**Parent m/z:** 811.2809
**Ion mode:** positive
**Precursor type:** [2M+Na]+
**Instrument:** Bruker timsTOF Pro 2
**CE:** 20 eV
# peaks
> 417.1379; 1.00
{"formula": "C21H22N4O2S"}
